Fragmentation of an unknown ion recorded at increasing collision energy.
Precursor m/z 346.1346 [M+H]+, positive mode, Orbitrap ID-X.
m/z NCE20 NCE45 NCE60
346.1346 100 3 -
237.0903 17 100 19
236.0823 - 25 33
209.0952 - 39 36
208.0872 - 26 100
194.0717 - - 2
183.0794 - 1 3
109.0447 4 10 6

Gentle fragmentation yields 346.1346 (C21H17FN3O+) as the main ion, while stronger fragmentation makes 208.0872 (C13H10N3+) the main ion.
What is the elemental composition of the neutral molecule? C21H16FN3O. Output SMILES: Fc1ccc(COc2cccc(-c3[nH]ncc3-c3ccncc3)c2)cc1. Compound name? LolCDE-IN-1.
